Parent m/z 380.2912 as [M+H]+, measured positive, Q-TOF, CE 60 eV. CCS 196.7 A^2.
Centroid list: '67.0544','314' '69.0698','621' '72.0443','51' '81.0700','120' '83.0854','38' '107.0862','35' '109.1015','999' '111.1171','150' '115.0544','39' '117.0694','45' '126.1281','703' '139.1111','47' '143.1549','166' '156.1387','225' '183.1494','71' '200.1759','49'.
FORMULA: C21H37N3O3
GROUPS: amide
NAME: 3-tert-butyl-N-{[(1r,4r)-4-[(2-acetamidoacetamido)methyl]cyclohexyl]methyl}cyclobutane-1-carboxamide
SMILES: CC(=O)NCC(=O)NCC1CCC(CNC(=O)C2CC(C(C)(C)C)C2)CC1
